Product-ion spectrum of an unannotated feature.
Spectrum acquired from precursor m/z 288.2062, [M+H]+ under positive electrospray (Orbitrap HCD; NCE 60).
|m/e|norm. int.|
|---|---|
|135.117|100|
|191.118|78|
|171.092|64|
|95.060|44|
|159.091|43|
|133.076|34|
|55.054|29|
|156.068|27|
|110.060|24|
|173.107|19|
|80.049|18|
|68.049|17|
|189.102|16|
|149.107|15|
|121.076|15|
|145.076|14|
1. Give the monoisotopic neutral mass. 287.1998
2. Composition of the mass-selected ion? C17H26N3O+
3. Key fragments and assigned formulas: 191.118 C11H15N2O+, 171.092 C11H11N2+, 159.091 C10H11N2+, 135.117 C10H15+, 95.060 C5H7N2+
4. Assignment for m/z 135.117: C10H15+
5. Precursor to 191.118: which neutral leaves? C6H11N
6. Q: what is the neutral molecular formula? C17H25N3O
7. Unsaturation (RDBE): 7
8. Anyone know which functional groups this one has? alcohol, tertiary amine, aniline nitrogen, pyridine, pyrrolidine
9. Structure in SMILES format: OC1CC2CN(CC3CCCC3)Cc3cccnc3N2C1
10. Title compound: (4R,6S)-8-(cyclopentylmethyl)-2,8,14-triazatricyclo[8.4.0.0,2,6]tetradeca-1(14),10,12-trien-4-ol
